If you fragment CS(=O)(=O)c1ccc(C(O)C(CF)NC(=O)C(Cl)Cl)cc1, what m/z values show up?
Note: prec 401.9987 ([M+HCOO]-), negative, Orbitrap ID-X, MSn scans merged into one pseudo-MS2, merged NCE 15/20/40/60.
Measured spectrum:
355.9918 (100), 335.9858 (31), 218.9877 (14), 185.0272 (35), 183.0113 (4), 170.0036 (4), 168.9957 (8), 151.9670 (5), 119.0497 (46), 82.9456 (6), 78.9855 (26), 63.9620 (4)
